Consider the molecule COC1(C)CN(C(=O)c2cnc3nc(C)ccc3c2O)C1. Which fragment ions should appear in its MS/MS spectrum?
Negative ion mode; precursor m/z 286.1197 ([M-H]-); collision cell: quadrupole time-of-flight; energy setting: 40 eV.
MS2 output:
m/z 115.0292; rel 4
m/z 130.0534; rel 33
m/z 158.0483; rel 100
m/z 159.0554; rel 51
m/z 172.0619; rel 5
m/z 184.0520; rel 35
m/z 186.0437; rel 7
m/z 187.0501; rel 12
m/z 214.0618; rel 92
m/z 286.1195; rel 17
CCS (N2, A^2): 182.1
